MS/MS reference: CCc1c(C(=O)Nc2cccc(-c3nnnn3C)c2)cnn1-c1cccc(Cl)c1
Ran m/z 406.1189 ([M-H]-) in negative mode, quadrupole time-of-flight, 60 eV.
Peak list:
Peak|Mass|Relative intensity
1|126.0120|100
2|131.0489|56
3|205.0541|23
4|117.0458|18
5|154.0536|17
6|150.0124|15
7|78.0357|7
8|178.0440|3
9|90.0342|3
10|104.0389|2
11|158.0361|2
CCS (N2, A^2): 203.8
